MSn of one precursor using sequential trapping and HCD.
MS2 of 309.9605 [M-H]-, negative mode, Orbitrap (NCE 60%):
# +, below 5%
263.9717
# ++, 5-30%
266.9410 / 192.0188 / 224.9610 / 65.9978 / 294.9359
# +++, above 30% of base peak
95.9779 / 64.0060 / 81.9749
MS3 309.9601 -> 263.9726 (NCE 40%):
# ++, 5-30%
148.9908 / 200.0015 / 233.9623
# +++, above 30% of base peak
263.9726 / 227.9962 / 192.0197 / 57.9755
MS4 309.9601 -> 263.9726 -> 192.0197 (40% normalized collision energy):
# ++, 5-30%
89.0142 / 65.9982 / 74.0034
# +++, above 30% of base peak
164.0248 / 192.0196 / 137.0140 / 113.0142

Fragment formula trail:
C12H6Cl2N3OS- -(CH2S)-> C11H4Cl2N3O- -(Cl2H2)-> C11H2N3O-
Molecular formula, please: C12H7Cl2N3OS. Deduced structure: CSc1nc(-c2ccc(Cl)cc2Cl)[nH]c(=O)c1C#N.
